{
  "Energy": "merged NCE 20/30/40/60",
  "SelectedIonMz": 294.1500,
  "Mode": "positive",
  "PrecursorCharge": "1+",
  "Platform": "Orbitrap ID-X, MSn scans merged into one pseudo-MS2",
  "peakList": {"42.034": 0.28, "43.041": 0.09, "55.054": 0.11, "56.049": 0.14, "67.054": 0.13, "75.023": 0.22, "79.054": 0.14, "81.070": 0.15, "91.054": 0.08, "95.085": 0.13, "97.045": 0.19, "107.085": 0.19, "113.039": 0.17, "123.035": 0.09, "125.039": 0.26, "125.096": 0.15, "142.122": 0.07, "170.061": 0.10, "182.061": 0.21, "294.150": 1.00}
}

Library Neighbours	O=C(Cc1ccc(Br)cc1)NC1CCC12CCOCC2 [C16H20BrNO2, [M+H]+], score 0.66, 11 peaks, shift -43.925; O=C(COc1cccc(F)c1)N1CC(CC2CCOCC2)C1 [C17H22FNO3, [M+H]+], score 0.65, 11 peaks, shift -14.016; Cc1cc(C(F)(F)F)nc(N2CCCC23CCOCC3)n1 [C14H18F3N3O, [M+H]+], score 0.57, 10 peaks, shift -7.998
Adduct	[M+H]+
Candidate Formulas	C16H20FNO3 (0.0 ppm), C14H22F3NS (+0.7 ppm), C12H19N7S (+1.6 ppm), C13H21F2NO4 (-3.9 ppm), C11H24ClN5S (-4.7 ppm); 11 CHNOPSFCl formulas within 5 ppm
Formula	C16H20FNO3
Fragments	125.039 C7H6FO+; 75.023 C6H3+; 42.034 C2H4N+
Smiles	O=C(COc1cccc(F)c1)N1CC(C2CCOCC2)C1
